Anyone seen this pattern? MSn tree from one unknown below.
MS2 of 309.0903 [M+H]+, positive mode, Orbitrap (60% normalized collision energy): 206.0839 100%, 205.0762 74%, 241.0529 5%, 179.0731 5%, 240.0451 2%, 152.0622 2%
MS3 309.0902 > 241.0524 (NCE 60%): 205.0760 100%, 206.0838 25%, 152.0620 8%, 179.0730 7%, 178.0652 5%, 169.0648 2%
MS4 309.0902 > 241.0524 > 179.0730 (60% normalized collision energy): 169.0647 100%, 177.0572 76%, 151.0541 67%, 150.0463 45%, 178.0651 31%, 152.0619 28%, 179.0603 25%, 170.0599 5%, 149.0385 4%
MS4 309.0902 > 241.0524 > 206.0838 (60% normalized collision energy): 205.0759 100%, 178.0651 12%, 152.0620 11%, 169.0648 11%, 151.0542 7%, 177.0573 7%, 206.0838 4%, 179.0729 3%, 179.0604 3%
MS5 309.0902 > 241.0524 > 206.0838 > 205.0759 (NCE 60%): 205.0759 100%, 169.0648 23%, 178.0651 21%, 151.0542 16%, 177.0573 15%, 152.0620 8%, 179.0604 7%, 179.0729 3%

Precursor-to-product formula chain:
C17H14ClN4+ -(C3H4N2)-> C14H10ClN2+ -(Cl)-> C14H10N2+ -(H)-> C14H9N2+
Question: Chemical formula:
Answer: C17H13ClN4
Question: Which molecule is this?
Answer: Liarozole
Question: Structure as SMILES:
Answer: Clc1cccc(C(c2ccc3nc[nH]c3c2)n2ccnc2)c1
